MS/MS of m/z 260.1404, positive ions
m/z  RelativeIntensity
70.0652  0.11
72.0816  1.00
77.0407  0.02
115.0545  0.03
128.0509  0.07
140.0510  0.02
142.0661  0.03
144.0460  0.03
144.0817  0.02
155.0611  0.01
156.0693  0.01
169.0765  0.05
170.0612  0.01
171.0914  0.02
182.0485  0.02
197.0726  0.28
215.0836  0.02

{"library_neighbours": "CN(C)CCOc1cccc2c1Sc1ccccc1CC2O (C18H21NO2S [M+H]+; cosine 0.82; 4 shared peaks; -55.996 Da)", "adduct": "[M+H]+", "formula": "C14H17N3O2", "precursor_ion": "C14H18N3O2+", "groups": "carboxylic acid, tertiary amine, benzene ring, pyrazole", "smiles": "CN(C)CCn1ncc(C(=O)O)c1-c1ccccc1", "instrument": "Bruker timsTOF Pro 2", "collision_energy": "40 eV", "ccs": "163.9"}
